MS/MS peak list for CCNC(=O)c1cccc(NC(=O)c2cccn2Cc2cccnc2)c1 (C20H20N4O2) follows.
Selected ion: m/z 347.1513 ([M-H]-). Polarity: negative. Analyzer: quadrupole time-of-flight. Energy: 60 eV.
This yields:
Peak	M/Z	intensity	Ion
1	78.035	70	C5H4N-
2	90.035	50	C6H4N-
3	91.030	30	C5H3N2-
4	92.050	59	C6H6N-
5	104.051	26	C7H6N-
6	116.050	54	C8H6N-
7	117.046	99	C7H5N2-
8	118.029	154	C7H4NO-
9	128.050	52	C9H6N-
10	129.058	339	C9H7N-
11	130.067	491	C9H8N-
12	141.046	111
13	154.054	77	C10H6N2-
14	155.062	999	C10H7N2-
15	157.078	733	C10H9N2-
16	183.056	89	C11H7N2O-
17	226.063	36	C12H8N3O2-
18	238.063	23	C13H8N3O2-
19	254.095	65	C14H12N3O2-
